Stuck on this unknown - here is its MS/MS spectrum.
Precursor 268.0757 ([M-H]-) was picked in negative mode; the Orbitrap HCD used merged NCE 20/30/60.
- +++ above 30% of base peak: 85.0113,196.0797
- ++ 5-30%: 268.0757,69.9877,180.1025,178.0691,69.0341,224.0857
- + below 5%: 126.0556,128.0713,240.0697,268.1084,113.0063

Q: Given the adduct [M-H]-, what is the neutral mass? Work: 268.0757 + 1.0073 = 269.0830 Da.
Considering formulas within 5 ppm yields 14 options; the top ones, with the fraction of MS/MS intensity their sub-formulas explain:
C9H17F2N3S2 -0.8 ppm, 63%
C6H16ClN7OS +1.6 ppm, 66%
C11H15N3O3S -1.6 ppm, 100%
C13H16ClNO3 +4.1 ppm, 10%
C11H18ClF2NS +4.9 ppm, 63%
m/z 224.0857 unexplained by C6H16ClN7OS; explained by C11H15N3O3S as C10H14N3OS-.
Record: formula C11H15N3O3S; mass accuracy -1.6 ppm; RDBE 6; chosen by fragment support.
Given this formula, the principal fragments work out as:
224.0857 C10H14N3OS-, loss of carbon dioxide (CO2)
126.0556 C6H8NO2-, loss of C5H6N2OS
69.0341 C4H5O-, loss of C7H9N3O2S
Bond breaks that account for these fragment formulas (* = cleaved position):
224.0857 *C1CCCN(C(=O)c2snnc2CC)C1
126.0556 *N1CCCC(C(=O)O)C1
Final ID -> CCc1nnsc1C(=O)N1CCCC(C(=O)O)C1 | C11H15N3O3S
